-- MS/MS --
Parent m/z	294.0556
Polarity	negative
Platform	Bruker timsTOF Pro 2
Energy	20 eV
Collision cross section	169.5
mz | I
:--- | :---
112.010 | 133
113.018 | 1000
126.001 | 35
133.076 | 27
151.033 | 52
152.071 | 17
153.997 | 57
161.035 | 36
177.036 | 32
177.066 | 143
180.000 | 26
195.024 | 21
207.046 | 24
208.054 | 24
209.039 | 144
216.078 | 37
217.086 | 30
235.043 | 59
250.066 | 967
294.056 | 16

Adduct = [M-H]-
Formula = C12H13N3O4S
Name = 2-{[(3-ethyl-5-methyl-1,2-oxazol-4-yl)formamido]methyl}-1,3-thiazole-4-carboxylic acid
Smiles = CCc1noc(C)c1C(=O)NCc1nc(C(=O)O)cs1
